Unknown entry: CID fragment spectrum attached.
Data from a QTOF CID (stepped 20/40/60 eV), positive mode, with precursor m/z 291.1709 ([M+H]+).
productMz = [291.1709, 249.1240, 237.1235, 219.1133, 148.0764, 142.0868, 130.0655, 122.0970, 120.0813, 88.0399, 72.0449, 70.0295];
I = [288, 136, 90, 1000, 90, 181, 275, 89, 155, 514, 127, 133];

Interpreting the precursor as [M+H]+ gives M = 291.1709 - 1.0073, i.e. 290.1636 Da.
The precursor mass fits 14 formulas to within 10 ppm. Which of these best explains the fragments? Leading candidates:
C9H22N8OS -0.4 ppm, 65%
C16H22N2O3 +2.0 ppm, 100%
C11H23ClN6O +5.0 ppm, 56%
C10H23N6O2P +5.6 ppm, 87%
C9H19FN8O2 +7.3 ppm, 87%
Taking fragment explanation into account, C16H22N2O3 ranks highest (+2.0 ppm; RDBE 7).
Breaking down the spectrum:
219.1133 C12H15N2O2+, loss of C4H8O
142.0868 C7H12NO2+, loss of C9H11NO
130.0655 C9H8N+, loss of C7H15NO3
120.0813 C8H10N+, loss of C8H13NO3
88.0399 C3H6NO2+, loss of C13H17NO
Structural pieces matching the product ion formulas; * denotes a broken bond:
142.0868 *C(=O)N1CCOCCC1C
120.0813 *Nc1ccccc1CC
Taken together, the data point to C1COCCC(C)N1C(=O)C(=O)Nc1ccccc1CC (C16H22N2O3).
